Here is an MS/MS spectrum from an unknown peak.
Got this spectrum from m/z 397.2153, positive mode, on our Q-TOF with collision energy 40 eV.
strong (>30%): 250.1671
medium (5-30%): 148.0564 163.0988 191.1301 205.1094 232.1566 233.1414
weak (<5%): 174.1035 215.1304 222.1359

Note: [M+H]+ assumed; M = 397.2153 - 1.0073 = 396.2080 Da.
formula_candidates=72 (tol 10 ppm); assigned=C21H25FN6O; error=+1.6 ppm; rdbe=12
Fragment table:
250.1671 C12H20N5O+, loss of C9H6FN
233.1414 C12H17N4O+, loss of C9H9FN2
222.1359 C10H16N5O+, loss of C11H10FN
205.1094 C10H13N4O+, loss of C11H13FN2
148.0564 C9H7FN+, loss of C12H19N5O
The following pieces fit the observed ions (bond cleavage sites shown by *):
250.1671 *NC1CCN(c2nc(C(=O)NC)nc(C)c2C)C1
233.1414 *C1CCN(c2nc(C(=O)NC)nc(C)c2C)C1
148.0564 *Cc1cc2c(F)cccc2[nH]1
We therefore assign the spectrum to CNC(=O)c1nc(C)c(C)c(N2CCC(NCc3cc4c(F)cccc4[nH]3)C2)n1, a compound of formula C21H25FN6O.
